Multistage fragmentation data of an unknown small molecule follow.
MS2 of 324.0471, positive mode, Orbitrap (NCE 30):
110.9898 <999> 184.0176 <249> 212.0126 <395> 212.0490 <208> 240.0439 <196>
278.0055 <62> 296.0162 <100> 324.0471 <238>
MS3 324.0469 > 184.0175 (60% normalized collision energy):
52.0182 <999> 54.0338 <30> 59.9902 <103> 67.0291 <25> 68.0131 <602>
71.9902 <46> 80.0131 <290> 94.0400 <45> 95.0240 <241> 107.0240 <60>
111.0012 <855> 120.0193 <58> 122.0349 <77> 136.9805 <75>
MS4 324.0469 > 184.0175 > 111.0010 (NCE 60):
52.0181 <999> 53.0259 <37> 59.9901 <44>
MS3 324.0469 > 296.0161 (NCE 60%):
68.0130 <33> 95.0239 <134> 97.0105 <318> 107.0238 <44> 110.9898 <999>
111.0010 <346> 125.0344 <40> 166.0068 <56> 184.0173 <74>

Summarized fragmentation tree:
C13H14N3O3S2+ -(C7H8OS)-> C6H6N3O2S+ -(C2H3NO2)-> C4H3N2S+
C13H14N3O3S2+ -(C2H4)-> C11H10N3O3S2+
ADDUCT: [M+H]+
FORMULA: C13H13N3O3S2
NAME: ethyl 4-amino-2-{[2-oxo-2-(2-thienyl)ethyl]sulfanyl}-5-pyrimidinecarboxylate
SMILES: CCOC(=O)c1cnc(SCC(=O)c2cccs2)nc1N
